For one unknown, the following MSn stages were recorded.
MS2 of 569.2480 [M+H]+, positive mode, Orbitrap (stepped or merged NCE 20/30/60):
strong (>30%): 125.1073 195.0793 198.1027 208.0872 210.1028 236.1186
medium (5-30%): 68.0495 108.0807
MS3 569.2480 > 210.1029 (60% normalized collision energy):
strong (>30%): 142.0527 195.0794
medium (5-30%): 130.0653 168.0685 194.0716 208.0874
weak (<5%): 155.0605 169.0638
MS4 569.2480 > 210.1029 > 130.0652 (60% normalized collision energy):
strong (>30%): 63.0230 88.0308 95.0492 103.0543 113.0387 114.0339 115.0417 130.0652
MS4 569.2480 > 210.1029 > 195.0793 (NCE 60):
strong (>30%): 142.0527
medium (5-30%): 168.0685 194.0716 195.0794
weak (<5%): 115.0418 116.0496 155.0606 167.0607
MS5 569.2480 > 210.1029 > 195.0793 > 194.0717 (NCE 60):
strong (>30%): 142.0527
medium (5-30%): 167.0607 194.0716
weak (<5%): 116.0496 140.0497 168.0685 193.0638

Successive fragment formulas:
C29H32F3N6O3+ -(C16H20F3N3O3)-> C13H12N3+ -(C4H4N2)-> C9H8N+
C29H32F3N6O3+ -(C16H20F3N3O3)-> C13H12N3+ -(CH3)-> C12H9N3+ -(H)-> C12H8N3+
{"formula": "C29H31F3N6O3", "smiles": "O=C(NCC(=O)N1CCC(NC2CCC(O)(c3ccc(-c4ncccn4)cn3)CC2)C1)c1cccc(C(F)(F)F)c1"}
